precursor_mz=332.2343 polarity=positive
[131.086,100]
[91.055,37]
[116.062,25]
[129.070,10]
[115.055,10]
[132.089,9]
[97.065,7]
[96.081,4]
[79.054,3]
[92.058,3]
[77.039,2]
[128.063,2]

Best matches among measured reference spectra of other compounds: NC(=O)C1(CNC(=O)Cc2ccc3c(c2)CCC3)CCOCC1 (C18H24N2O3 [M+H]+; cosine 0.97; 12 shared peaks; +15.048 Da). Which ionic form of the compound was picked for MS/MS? [M+H]+. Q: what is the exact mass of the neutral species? 331.2260. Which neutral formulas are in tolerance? C17H34NO3P (-1.8 ppm), C19H29N3O2 (+3.2 ppm), C9H27F2N9O2 (+4.4 ppm); 13 CHNOPSFCl formulas within 10 ppm. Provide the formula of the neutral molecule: C19H29N3O2. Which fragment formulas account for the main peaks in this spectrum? 131.086 C10H11+; 129.070 C10H9+; 116.062 C9H8+; 115.055 C9H7+; 97.065 C6H9O+; 96.081 C6H10N+; 91.055 C7H7+; 79.054 C6H7+. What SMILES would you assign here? CN(C)C1(CNC(=O)NCc2ccc3c(c2)CCC3)CCOCC1. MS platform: Bruker timsTOF Pro 2. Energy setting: 60 eV. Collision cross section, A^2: 179.2.
